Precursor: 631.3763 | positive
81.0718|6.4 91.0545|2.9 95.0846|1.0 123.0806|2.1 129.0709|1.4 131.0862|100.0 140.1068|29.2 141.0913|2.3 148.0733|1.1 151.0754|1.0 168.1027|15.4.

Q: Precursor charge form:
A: [2M+H]+
Q: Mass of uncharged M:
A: 315.1834
Q: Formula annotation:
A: C19H25NO3
Q: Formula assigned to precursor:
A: C38H51N2O6+
Q: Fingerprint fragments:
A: 91.0545 = benzyl/tropylium
Q: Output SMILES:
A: Cc1ccc2c(c1)C(NC(=O)CC1CCC(C(=O)O)CC1)CC2
Q: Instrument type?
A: Bruker timsTOF Pro 2
Q: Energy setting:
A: 60 eV
Q: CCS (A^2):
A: 250.5
